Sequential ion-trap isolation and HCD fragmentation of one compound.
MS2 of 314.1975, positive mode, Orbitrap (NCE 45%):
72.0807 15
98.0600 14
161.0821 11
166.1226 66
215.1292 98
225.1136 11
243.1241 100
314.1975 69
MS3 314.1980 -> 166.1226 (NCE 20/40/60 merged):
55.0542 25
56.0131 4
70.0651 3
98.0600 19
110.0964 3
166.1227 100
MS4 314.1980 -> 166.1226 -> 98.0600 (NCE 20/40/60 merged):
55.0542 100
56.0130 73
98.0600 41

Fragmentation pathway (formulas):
C17H24N5O+ -(C7H8N4)-> C10H16NO+ -(C5H8)-> C5H8NO+
Adduct: [M+H]+
Formula: C17H23N5O
Smiles: Cn1ncc2c(N3CCC(C(=O)N4CCCC4)CC3)ccnc21
Name: 1-{1-methyl-1H-pyrazolo[3,4-b]pyridin-4-yl}-4-(pyrrolidine-1-carbonyl)piperidine
